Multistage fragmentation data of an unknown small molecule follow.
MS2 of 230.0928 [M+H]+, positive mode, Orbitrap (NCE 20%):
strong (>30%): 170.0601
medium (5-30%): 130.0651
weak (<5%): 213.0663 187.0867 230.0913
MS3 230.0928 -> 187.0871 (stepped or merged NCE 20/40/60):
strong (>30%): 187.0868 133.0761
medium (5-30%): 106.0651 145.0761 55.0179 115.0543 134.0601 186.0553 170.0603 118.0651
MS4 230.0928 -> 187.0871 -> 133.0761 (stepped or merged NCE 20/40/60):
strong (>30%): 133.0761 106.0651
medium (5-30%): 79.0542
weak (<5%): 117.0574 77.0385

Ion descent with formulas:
C12H12N3O2+ -(CHNO)-> C11H11N2O+ -(C3H2O)-> C8H9N2+
Q: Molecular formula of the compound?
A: C12H11N3O2
Q: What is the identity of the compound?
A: (5R)-2-imino-5-(1H-indol-3-ylmethyl)-5H-1,3-oxazol-4-ol
Q: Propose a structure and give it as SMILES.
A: NC1=NC(=O)C(Cc2c[nH]c3ccccc23)O1
Q: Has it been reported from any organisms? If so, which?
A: Streptomyces griseus
